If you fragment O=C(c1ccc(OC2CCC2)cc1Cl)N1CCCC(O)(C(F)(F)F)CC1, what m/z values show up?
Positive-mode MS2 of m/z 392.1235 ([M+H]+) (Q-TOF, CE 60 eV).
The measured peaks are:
S [> 30 %]: 154.990 [C7H4ClO2+]
M [5–30 %]: 99.000 [C5H4Cl+] 126.995 [C6H4ClO+]
W [≤ 5 %]: 184.095 [C7H13F3NO+] 72.985
Collision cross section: 188.8
